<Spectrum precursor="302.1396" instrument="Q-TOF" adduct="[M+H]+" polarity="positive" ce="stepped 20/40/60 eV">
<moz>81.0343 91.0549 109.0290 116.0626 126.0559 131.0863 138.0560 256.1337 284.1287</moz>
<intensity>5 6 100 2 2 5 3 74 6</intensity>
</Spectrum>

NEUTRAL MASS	301.1314
PRECURSOR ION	C17H20NO4+
NEUTRAL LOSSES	H2O (water) to 284.1287, CH2O2 (formic acid (or H2O + CO)) to 256.1337
FORMULA	C17H19NO4
GROUPS	carboxylic acid, amide, benzene ring, furan
SMILES	CCC(CNC(=O)c1coc(C)c1)(C(=O)O)c1ccccc1
